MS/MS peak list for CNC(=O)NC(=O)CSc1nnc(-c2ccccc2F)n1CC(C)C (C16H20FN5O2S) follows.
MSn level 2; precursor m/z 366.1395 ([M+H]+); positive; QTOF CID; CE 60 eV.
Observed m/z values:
S (30-100%)	121.0327 122.0404 179.0081
M (5-30%)	102.0340 123.0243 149.0517 164.0621 195.0263 208.0345
W (0-5%)	71.9902 87.0011 115.0503 130.0406 136.0435 137.0509 210.0307
